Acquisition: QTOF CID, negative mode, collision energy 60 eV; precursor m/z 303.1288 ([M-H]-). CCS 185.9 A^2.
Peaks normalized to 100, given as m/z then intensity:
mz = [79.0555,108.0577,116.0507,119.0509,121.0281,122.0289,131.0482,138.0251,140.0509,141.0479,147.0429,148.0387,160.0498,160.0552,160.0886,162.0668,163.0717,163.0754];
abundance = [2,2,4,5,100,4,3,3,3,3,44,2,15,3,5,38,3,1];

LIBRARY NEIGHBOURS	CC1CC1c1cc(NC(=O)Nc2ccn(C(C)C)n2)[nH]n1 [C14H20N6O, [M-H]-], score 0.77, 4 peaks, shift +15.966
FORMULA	C15H20N4OS
PRECURSOR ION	C15H19N4OS-
GROUPS	amide; pyrazole; thiazole
NAME	N-[3-(2-methylcyclopropyl)-1H-pyrazol-5-yl]-2-(2-methylpropyl)-1,3-thiazole-4-carboxamide
SMILES	CC(C)Cc1nc(C(=O)Nc2cc(C3CC3C)n[nH]2)cs1
